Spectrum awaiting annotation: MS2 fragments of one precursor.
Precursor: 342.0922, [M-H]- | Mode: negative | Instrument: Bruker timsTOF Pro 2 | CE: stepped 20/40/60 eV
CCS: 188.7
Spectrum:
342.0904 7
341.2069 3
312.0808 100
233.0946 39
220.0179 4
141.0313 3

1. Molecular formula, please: C17H17N3O3S
2. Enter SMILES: c1ccccc1C(CO)Nc1ncnc2ccc(S(C)(=O)=O)cc12
